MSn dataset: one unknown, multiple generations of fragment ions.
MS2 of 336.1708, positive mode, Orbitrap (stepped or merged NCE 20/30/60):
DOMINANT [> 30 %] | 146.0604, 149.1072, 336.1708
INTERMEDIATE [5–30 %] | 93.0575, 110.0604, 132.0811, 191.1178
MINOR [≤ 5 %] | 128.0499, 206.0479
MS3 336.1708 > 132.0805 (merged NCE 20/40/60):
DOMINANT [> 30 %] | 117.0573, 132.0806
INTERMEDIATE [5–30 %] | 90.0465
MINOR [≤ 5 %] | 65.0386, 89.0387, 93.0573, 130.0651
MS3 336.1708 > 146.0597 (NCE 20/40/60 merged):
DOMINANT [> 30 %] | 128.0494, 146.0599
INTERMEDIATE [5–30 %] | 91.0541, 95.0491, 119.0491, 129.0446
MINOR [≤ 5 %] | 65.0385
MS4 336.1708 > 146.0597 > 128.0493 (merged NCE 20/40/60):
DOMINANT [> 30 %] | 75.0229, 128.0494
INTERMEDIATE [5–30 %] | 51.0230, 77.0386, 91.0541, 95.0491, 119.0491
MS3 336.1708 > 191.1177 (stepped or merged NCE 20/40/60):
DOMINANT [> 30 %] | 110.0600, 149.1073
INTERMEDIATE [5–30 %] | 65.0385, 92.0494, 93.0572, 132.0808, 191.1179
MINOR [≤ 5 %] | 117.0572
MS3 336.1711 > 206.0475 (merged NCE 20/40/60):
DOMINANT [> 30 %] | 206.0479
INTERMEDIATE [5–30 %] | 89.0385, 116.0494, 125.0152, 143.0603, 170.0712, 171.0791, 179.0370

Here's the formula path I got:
C20H22N3O2+ -(C11H12N2O2)-> C9H10N+
C20H22N3O2+ -(C11H14N2O)-> C9H8NO+ -(H2O)-> C9H6N+
C20H22N3O2+ -(C9H7NO)-> C11H15N2O+
- By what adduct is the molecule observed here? [M+H]+
- Molecular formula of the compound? C20H21N3O2
- Connectivity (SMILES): c1ccnc(CN(C(=O)CC2CC(=O)Nc3ccccc32)C2CC2)c1
